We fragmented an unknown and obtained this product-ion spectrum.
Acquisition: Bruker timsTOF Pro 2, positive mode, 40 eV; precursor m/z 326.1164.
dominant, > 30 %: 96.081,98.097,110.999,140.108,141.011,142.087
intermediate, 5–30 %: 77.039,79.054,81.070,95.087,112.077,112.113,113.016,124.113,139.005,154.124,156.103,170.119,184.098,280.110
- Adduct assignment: [M+H]+
- Determine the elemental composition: C16H20ClNO4
- SMILES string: O=C(O)CC1CCCN(C(=O)COc2ccc(Cl)cc2)CC1
- Exam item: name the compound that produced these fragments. 2-{1-[2-(4-chlorophenoxy)acetyl]azepan-4-yl}acetic acid
